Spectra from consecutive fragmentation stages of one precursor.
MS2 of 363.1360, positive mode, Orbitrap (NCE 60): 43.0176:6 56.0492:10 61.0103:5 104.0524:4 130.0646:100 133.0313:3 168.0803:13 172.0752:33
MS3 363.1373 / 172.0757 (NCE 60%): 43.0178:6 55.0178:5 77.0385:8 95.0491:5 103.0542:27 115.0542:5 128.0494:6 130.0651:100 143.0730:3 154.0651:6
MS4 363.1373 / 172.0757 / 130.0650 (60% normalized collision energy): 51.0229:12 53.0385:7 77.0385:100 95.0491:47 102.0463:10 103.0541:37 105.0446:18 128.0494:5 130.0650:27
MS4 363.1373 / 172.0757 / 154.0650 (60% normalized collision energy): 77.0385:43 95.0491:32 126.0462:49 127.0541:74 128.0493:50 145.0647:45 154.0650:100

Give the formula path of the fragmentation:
C18H23N2O4S+, minus C7H13NO3S gives C11H10NO+, minus C2H2O gives C9H8N+
C18H23N2O4S+, minus C7H13NO3S gives C11H10NO+, minus H2O gives C11H8N+
Name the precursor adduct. [M+H]+. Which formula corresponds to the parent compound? C18H22N2O4S. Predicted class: Carboxylic acids and derivatives / Amino acids, peptides, and analogues. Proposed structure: CSCCC(NC(=O)CCn1cc(C(C)=O)c2ccccc21)C(=O)O.
